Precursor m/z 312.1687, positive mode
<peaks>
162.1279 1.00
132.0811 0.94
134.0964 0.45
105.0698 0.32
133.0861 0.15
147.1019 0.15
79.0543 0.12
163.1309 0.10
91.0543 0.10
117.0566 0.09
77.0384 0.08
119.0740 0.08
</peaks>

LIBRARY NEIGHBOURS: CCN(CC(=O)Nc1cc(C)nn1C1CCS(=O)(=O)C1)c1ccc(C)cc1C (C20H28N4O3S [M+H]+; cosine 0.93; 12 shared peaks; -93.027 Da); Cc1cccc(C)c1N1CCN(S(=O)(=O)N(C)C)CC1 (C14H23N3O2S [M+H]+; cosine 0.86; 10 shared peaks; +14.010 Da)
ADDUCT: [M+Na]+
FORMULA: C16H23N3O2
FRAGMENTS: 162.1279 C11H16N+; 134.0964 C9H12N+; 132.0811 C9H10N+; 105.0698 C8H9+; 91.0543 C7H7+
NAME: 1-{2-[(2,5-dimethylphenyl)(ethyl)amino]acetyl}-3-(prop-2-en-1-yl)urea
SMILES: C=CCNC(=O)NC(=O)CN(CC)c1cc(C)ccc1C
INSTRUMENT: Bruker timsTOF Pro 2
COLLISION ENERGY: 60 eV
CCS: 183.3
